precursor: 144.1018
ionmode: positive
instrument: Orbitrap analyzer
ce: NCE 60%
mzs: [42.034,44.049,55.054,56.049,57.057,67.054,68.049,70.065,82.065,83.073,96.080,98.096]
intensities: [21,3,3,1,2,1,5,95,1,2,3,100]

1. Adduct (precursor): [M+H]+
2. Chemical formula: C7H13NO2
3. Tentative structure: CN1CCCCC1C(=O)O
4. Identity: 1-Methylpiperidine-2-carboxylic acid
5. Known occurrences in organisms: Erythrochiton brasiliensis
